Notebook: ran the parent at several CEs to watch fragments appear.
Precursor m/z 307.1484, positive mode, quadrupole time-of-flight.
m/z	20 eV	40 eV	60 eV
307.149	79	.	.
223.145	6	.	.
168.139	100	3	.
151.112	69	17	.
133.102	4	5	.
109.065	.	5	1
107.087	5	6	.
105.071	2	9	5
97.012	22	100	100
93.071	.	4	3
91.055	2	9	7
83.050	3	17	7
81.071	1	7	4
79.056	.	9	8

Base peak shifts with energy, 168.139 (C10H18NO+) first, then 97.012 (C5H5S+) at the top of the ramp.
Question: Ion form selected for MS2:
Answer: [M+H]+
Question: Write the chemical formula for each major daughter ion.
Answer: 168.139 C10H18NO+; 151.112 C10H15O+; 97.012 C5H5S+; 83.050 C5H7O+
Question: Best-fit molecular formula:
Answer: C16H22N2O2S
Question: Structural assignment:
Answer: O=C(NCc1cccs1)NC1C2CCOC2C12CCCC2
